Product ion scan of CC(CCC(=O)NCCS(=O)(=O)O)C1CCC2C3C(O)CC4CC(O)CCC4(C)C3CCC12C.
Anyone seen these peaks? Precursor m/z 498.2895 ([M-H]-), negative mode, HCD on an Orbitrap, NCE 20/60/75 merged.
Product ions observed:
- Tall: 79.9568 [O3S-] 498.2874 [C26H44NO6S-]
- Medium: 80.9646 [HO3S-] 106.9802 [C2H3O3S-] 124.0067 [C2H6NO3S-]
